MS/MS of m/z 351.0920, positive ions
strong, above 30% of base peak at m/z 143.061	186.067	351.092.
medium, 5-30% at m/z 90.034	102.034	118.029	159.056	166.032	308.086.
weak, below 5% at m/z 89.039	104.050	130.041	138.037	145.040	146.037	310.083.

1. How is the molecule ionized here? [M+H]+
2. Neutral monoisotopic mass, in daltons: 350.0837
3. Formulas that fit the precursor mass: C10H16ClFN8OS (+2.0 ppm), C18H14N4O2S (+2.8 ppm), C8H20Cl2N6O5 (-7.1 ppm), C12H19ClN4O4S (+9.1 ppm); 117 CHNOPSFCl formulas within 10 ppm
4. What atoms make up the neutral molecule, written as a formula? C18H14N4O2S
5. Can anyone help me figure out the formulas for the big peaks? 145.040 C8H5N2O+
6. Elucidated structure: Cc1nc(Oc2ccc(-c3nnco3)cc2)c2c3c(sc2n1)CCC3
7. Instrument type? Bruker timsTOF Pro 2
8. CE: 20/40/60 eV combined
9. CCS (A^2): 188.2
